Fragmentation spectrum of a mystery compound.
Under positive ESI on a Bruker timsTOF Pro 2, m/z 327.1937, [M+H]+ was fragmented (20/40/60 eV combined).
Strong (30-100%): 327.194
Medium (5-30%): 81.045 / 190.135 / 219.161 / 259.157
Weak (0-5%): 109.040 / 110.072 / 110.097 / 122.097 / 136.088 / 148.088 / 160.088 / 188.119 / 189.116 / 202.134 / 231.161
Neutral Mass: 326.1855
Fragments: 219.161 C12H19N4+; 190.135 C11H16N3+; 81.045 C4H5N2+
Formula: C17H22N6O
Rdbe: 10
Groups: amide; pyrrolidine; pyrazole
Smiles: O=C(Cn1cccn1)N1CC(c2nc(C3CC3)n[nH]2)C(C2CC2)C1
